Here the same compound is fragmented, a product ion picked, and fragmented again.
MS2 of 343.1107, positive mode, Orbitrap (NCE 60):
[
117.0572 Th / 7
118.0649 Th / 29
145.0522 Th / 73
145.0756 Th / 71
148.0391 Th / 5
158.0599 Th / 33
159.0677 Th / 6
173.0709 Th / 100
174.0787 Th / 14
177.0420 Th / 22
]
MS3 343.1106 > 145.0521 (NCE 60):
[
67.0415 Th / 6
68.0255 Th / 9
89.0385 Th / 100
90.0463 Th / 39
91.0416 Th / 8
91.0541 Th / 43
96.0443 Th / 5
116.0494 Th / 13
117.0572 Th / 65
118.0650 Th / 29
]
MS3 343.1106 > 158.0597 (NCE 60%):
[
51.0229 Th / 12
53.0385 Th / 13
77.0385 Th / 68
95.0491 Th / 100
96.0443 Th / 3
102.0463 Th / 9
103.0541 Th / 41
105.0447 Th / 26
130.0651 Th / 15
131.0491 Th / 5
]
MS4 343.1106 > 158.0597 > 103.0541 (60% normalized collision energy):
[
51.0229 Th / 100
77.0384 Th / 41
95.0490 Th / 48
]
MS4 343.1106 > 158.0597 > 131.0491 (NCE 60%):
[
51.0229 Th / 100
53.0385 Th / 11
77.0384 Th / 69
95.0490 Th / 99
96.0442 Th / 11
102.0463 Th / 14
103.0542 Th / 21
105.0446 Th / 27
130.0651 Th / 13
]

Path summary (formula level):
C18H19N2O3S+ -(C9H12NO2S)-> C9H7NO+
C18H19N2O3S+ -(C8H11NO2S)-> C10H8NO+ -(C2HNO)-> C8H7+
C18H19N2O3S+ -(C8H11NO2S)-> C10H8NO+ -(CHN)-> C9H7O+
Anyone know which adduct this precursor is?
[M+H]+
Which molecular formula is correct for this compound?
C18H18N2O3S
Putative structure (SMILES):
n1cc(CNS(=O)(=O)c2cc(C)ccc2C)ccc1-c1ccco1
